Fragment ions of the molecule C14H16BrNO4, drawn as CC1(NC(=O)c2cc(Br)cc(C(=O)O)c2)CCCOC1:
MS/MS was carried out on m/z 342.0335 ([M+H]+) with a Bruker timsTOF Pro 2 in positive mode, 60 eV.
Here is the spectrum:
Dominant:
142.9499; 198.9401 [C7H4BrO2+]; 226.9361 [C8H4BrO3+]
Intermediate:
77.0390 [C6H5+]; 78.0464 [C6H6+]; 92.0264 [C6H4O+]; 154.9505 [C6H4Br+]; 170.9452 [C6H4BrO+]; 182.9451 [C7H4BrO+]; 225.9512 [C8H5BrNO2+]
Minor:
79.0550 [C6H7+]; 81.0698 [C6H9+]; 99.0818 [C6H11O+]; 116.9343; 118.0293 [C7H4NO+]; 156.9655 [C6H6Br+]; 182.9561; 243.9605 [C8H7BrNO3+]
CCS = 172.5
